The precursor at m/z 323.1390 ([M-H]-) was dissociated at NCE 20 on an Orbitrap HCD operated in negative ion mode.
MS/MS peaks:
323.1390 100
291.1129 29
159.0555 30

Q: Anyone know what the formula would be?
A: C19H20N2O3
Q: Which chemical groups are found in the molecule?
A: amide, methoxy, benzene ring, indole
Q: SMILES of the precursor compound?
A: COc1cccc(C(CNC(=O)c2cc3ccccc3[nH]2)OC)c1
